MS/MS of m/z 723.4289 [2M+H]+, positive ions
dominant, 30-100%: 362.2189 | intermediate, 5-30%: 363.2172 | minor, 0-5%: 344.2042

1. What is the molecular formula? C18H27N5O3
2. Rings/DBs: 8
3. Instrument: Bruker timsTOF Pro 2
4. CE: 20 eV
